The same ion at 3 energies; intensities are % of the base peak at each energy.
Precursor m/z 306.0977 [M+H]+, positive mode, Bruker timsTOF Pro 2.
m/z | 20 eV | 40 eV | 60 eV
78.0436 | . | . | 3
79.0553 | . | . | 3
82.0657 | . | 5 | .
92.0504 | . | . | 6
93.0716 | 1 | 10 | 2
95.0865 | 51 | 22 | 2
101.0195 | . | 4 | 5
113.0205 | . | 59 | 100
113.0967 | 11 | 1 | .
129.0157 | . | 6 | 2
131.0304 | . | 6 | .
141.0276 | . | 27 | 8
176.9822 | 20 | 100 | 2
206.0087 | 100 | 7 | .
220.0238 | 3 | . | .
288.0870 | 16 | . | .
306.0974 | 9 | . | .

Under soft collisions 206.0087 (C7H6F2NO2S+) leads; under hard collisions 113.0205 (C6H3F2+) leads.
Formula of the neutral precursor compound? C13H17F2NO3S
Best-matching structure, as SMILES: CC1CC(CNS(=O)(=O)c2cc(F)ccc2F)CCO1
